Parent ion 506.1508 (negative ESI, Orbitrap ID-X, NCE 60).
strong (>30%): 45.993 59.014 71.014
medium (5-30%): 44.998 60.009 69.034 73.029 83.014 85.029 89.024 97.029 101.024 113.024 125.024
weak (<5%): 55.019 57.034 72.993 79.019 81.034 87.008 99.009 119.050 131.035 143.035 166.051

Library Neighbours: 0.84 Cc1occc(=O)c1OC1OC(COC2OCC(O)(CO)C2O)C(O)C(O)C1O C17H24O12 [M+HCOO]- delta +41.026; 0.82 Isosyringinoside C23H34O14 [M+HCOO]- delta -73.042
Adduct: [M+HCOO]-
Formula: C19H27NO12
Class: Organic oxygen compounds > Organooxygen compounds > Carbohydrates and carbohydrate conjugates
Np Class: Shikimates and Phenylpropanoids / Phenylethanoids (C6-C2) / Phenylethanoids
Smiles: C1(O)COC(OCC2OC(Oc3ccc(CC[N+](=O)[O-])cc3)C(O)C(O)C2O)C(O)C1O
Name: Thalictricoside
Main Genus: Sagittaria
